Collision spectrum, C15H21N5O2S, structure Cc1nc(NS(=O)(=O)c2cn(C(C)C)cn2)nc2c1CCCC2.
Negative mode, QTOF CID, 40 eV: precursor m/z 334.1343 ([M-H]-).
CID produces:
**+, 0-5%** 77.965 / 94.053 / 132.056
**++, 5-30%** 67.030 / 146.072 / 212.093 / 213.045
**+++, 30-100%** 109.078 / 292.088 / 334.135
Ion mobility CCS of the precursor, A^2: 252.9
